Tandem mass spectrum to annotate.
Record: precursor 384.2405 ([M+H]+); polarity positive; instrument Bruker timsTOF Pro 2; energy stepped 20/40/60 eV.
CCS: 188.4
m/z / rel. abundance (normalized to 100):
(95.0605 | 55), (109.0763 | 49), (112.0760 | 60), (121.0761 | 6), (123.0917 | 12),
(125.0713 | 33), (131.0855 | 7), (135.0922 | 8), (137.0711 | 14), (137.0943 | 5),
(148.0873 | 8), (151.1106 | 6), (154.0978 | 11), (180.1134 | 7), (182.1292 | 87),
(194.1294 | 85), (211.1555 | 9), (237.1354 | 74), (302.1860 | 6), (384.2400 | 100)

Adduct [M+H]+ -> M = 384.2405 - 1.0073 = 383.2332 Da
Q: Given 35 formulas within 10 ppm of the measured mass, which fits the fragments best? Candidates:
C18H30FN5O3 -0.1 ppm, 99%
C21H29N5O2 +2.9 ppm, 100%
C18H33N5O2S -5.9 ppm, 99%
Parsimony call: C21H29N5O2 (+2.9 ppm, RDBE 10) beats C18H30FN5O3, which covers the fragments equally but needs more heteroatom kinds.
Fragment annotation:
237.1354 C11H17N4O2+, loss of C10H13N
194.1294 C10H16N3O+, loss of C11H14N2O
182.1292 C9H16N3O+, loss of C12H14N2O
112.0760 C6H10NO+, loss of C15H20N4O
95.0605 C5H7N2+, loss of C16H23N3O2
Bond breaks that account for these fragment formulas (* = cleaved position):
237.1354 *C(=O)NCC1OCCN(C)C1c1cnn(C)c1
194.1294 *CC1OCCN(C)C1c1cnn(C)c1
182.1292 *C1OCCN(C)C1c1cnn(C)c1
112.0760 *CC1OCCN(C)C1*
What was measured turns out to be CN1CCOC(CNC(=O)NCC2CC2c2ccccc2)C1c1cnn(C)c1, i.e. C21H29N5O2.
